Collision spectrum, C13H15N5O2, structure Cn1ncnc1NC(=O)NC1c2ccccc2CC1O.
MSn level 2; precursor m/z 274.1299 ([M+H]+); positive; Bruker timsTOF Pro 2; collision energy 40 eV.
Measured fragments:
strong (>30%): 99.0680 [C3H7N4+] 105.0700 [C8H9+] 125.0448 [C4H5N4O+] 133.0640 [C9H9O+]
medium (5-30%): 91.0550 [C7H7+] 115.0549 [C9H7+]
